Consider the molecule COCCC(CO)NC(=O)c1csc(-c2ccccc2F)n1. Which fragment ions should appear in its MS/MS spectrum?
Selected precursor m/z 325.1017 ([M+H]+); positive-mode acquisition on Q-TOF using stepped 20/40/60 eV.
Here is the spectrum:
102.0920, 3 <C5H12NO+>; 122.0408, 5; 134.0408, 14; 141.0455, 3; 146.0406, 2; 151.0019, 3; 158.0066, 2; 178.0130, 26 <C9H5FNS+>; 185.0181, 3; 205.0240, 43 <C10H6FN2S+>; 206.0078, 100 <C10H5FNOS+>; 224.0183, 5; 247.0344, 4 <C12H8FN2OS+>; 265.0449, 5 <C12H10FN2O2S+>; 275.0658, 6 <C14H12FN2OS+>; 293.0761, 94 <C14H14FN2O2S+>; 307.0917, 63 <C15H16FN2O2S+>; 325.1022, 10 <C15H18FN2O3S+>
CCS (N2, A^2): 172.7
